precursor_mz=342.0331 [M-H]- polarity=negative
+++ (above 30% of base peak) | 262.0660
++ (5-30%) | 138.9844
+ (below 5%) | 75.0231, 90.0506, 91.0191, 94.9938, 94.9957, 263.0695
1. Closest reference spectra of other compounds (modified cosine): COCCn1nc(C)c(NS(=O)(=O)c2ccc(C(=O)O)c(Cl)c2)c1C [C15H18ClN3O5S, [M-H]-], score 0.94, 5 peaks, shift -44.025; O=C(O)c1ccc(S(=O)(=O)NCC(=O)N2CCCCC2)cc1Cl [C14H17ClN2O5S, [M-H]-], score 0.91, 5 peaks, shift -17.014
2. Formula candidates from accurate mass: C13H14ClN3O4S (+3.0 ppm), C14H6F5N3O2 (+6.9 ppm), C10H9F4N3O6 (-6.9 ppm), C9H7ClF5N7 (+9.4 ppm); 114 CHNOPSFCl formulas within 10 ppm
3. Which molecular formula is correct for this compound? C13H14ClN3O4S
4. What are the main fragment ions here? 262.0660 C12H12N3O2S-, 138.9844 C6H3O2S-, 75.0231 C6H3-
5. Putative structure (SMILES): Cc1nn(C)c(C)c1NS(=O)(=O)c1ccc(Cl)c(C(=O)O)c1
6. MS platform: Bruker timsTOF Pro 2
7. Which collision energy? 40 eV
8. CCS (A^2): 169.2
